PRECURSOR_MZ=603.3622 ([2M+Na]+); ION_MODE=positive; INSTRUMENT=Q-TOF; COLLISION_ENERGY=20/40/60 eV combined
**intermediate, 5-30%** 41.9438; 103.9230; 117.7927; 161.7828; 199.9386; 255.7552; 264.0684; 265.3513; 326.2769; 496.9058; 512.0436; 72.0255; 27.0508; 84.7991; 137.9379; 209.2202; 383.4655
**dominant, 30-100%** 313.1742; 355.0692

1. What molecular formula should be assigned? C14H22N6O
